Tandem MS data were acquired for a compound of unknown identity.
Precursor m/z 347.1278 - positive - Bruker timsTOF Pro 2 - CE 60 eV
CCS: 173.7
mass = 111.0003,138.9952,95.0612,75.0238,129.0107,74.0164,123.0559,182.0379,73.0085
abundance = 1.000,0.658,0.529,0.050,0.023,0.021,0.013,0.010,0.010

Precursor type [M+H]+; M(neutral) = 347.1278 - 1.0073 = 346.1205 Da.
87 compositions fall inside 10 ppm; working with C17H19ClN4O2 (+2.5 ppm; RDBE 10).
Can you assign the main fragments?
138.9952 C7H4ClO+, loss of C10H16N4O
111.0003 C6H4Cl+, loss of C11H16N4O2
95.0612 C5H7N2+, loss of C12H13ClN2O2
75.0238 C6H3+, loss of C11H17ClN4O2
Which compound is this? 1-[4-(3-chlorobenzoyl)piperazin-1-yl]-2-(1-methyl-1H-pyrazol-4-yl)ethan-1-one, C17H19ClN4O2, SMILES Cn1cc(CC(=O)N2CCN(C(=O)c3cccc(Cl)c3)CC2)cn1.
